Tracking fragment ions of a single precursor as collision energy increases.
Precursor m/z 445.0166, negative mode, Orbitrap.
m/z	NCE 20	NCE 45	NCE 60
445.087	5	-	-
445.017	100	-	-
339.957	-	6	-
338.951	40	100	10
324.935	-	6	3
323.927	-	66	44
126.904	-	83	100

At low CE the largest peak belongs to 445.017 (C18H14IN4O2-); by high CE, 126.904 (I-) is largest.
- Ionized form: [M-H]-
- Main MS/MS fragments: 338.951 C11H6IN3O2-; 323.927 C10H3IN3O2-; 126.904 I-
- Predicted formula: C18H15IN4O2
- Give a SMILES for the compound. COc1cc2c(cc1I)ncc1[nH]c(=O)n(C(C)c3ccccn3)c12
